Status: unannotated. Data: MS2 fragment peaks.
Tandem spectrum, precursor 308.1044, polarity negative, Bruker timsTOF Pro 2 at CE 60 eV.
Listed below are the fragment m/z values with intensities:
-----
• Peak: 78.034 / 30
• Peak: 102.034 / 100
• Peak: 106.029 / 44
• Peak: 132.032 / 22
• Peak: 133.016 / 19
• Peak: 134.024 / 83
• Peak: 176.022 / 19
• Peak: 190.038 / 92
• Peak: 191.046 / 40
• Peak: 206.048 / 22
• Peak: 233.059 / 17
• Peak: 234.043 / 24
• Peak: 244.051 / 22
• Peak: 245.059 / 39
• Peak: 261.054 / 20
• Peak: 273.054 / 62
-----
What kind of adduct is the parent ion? [M-H]-. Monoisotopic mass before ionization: 309.1113. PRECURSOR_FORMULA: C17H14N3O3-. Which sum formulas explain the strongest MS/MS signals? 244.051 C15H6N3O-; 234.043 C14H6N2O2-; 206.048 C13H6N2O-; 191.046 C9H7N2O3-; 190.038 C9H6N2O3-; 102.034 C7H4N-. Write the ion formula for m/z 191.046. C9H7N2O3-. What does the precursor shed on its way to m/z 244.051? C2H8O2. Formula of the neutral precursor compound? C17H15N3O3. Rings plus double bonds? 12. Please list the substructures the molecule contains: amide, methoxy, nitrile, benzene ring. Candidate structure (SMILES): CNC(=O)c1cc(OC)ccc1NC(=O)c1ccc(C#N)cc1. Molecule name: 2-(4-cyanobenzamido)-5-methoxy-N-methylbenzamide.
